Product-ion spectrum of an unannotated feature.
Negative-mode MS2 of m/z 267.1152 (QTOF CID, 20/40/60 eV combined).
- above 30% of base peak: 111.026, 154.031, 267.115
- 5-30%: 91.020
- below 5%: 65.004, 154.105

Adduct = [M-H]-
Fragments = 154.031 C7H5FNO2-; 111.026 C6H4FO-
Formula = C13H17FN2O3
Rdbe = 6
Smiles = CCCNC(=O)CCNC(=O)c1c(O)cccc1F
